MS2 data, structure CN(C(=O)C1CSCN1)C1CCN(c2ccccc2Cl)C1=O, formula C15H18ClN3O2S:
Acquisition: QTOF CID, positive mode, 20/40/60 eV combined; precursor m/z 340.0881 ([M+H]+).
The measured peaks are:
ProductMz = 77.0394 88.0224 138.0111 140.0266 197.0849 207.0687 225.0794 237.0799 340.0888
I = 3 17 6 79 5 3 100 6 5
annotation = [C6H5+] [C3H6NS+] [C7H5ClN+] [C7H7ClN+] [C10H14ClN2+] [C11H12ClN2+] [C11H14ClN2O+] [C12H14ClN2O+] [C15H19ClN3O2S+]
CCS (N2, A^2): 175.3
